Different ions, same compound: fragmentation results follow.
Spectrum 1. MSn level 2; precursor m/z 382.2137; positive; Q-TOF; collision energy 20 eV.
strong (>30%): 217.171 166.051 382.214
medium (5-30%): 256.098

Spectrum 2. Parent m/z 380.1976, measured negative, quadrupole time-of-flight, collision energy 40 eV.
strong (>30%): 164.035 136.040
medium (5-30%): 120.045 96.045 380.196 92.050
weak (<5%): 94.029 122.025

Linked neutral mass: 381.2064 from 382.2137 as [M+H]+, 381.2049 from 380.1976 as [M-H]-
Candidate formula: C22H27N3O3
Major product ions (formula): from the [M+H]+ precursor, 256.098 C15H14NO3+; 217.171 C14H21N2+; 166.051 C8H8NO3+
Structure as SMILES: Cc1cc(O)cc(=O)n1CC(=O)N1CCC2(CCN(Cc3ccccc3)C2)C1
